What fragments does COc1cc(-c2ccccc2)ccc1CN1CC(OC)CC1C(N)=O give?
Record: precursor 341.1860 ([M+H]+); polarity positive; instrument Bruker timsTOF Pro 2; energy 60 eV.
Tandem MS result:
165.070:1.00, 152.063:0.97, 167.086:0.74, 166.078:0.39, 151.055:0.08, 141.070:0.08, 128.063:0.07, 115.055:0.02
Ion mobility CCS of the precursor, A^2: 183.5
